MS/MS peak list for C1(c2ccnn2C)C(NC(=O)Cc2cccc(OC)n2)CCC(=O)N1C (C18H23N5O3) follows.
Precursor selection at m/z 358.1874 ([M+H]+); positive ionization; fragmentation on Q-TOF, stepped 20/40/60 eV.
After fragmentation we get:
122.061 <100> 150.055 <38> 150.103 <32> 178.098 <41>
191.130 <16> 192.114 <32> 209.140 <45> 358.188 <43>
Collision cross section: 180.0
